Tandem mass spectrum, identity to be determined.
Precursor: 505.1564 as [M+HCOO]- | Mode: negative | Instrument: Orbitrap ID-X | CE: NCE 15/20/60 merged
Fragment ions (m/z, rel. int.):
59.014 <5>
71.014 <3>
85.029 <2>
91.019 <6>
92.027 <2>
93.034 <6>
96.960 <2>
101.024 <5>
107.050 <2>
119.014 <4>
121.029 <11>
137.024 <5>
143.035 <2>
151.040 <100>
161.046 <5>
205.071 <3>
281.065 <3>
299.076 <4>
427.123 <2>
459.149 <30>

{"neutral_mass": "460.1581", "precursor_ion": "C21H29O14-", "fragments": "459.149 C20H27O12-; 151.040 C8H7O3-; 121.029 C7H5O2-", "diagnostic_ions": "59.014 = acetate or sugar cross-ring ion", "formula": "C20H28O12", "smiles": "OC1C(O)C(C)OC(OC2C(Oc3ccccc3C(=O)OC)OC(CO)C(O)C2O)C1O"}
